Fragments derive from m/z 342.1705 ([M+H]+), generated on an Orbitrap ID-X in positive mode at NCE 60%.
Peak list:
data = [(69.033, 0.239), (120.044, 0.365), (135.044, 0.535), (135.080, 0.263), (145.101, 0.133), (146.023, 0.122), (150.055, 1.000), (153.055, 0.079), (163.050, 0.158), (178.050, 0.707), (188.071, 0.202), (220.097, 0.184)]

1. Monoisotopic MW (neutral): 341.1627
2. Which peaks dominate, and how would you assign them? 220.097 C12H14NO3+, 188.071 C11H10NO2+, 178.050 C9H8NO3+, 150.055 C8H8NO2+, 135.080 C9H11O+, 135.044 C8H7O2+, 120.044 C7H6NO+, 69.033 C4H5O+
3. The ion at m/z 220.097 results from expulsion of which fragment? C8H10O
4. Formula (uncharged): C20H23NO4
5. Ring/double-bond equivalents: 10
6. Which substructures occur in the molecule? ester; amide; methoxy; benzene ring
7. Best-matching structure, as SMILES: COC(=O)c1cccc(NC(=O)CCCOc2ccc(C)cc2C)c1
